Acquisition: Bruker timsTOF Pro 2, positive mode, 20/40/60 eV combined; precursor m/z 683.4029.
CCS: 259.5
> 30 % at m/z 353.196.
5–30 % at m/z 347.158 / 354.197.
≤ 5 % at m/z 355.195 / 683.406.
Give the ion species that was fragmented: [2M+Na]+
What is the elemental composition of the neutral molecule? C18H26N4O2
